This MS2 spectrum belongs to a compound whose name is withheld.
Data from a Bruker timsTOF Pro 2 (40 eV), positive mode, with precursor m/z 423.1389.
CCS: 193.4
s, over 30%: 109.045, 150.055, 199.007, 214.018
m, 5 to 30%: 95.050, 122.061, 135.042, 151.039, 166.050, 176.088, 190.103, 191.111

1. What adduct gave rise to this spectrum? [M+H]+
2. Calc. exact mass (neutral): 422.1312
3. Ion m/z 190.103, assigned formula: C12H13FN+
4. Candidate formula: C20H23FN2O5S
5. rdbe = 10
6. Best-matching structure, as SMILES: C(c1ccc(F)cc1)C1(CO)CCN(S(=O)(=O)c2ccc(OC)c(C(N)=O)c2)C1
